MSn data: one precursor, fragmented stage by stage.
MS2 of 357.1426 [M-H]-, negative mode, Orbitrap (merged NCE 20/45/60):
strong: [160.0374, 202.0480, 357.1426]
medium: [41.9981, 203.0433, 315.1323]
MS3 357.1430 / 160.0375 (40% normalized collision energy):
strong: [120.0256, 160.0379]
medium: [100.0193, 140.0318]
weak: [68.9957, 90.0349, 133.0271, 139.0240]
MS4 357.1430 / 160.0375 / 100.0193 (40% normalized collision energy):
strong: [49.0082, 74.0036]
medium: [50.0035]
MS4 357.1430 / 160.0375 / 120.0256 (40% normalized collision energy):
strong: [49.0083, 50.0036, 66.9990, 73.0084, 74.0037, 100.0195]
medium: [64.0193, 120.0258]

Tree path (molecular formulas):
C17H20F3N2O3-, minus C10H15NO3 gives C7H5F3N-, minus F3H3 gives C7H2N-
C17H20F3N2O3-, minus C10H15NO3 gives C7H5F3N-, minus F2H2 gives C7H3FN-
Formula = C17H21F3N2O3
Smiles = CC(=O)Nc1cc(C(=O)NC2CCC(CO)CC2)cc(C(F)(F)F)c1
